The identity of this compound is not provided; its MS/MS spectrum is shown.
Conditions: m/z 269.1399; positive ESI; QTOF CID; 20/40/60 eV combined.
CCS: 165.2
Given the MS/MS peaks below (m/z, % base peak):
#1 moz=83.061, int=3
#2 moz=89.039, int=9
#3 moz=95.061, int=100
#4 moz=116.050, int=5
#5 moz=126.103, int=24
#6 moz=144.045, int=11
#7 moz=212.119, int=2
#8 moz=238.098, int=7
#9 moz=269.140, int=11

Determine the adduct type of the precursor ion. [M+H]+
Mass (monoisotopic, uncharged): 268.1324
What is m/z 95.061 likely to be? C5H7N2+
Chemical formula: C15H16N4O
What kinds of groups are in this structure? amide; benzene ring; indole; imidazole
Elucidated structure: CN(Cc1nccn1C)C(=O)c1cc2ccccc2[nH]1
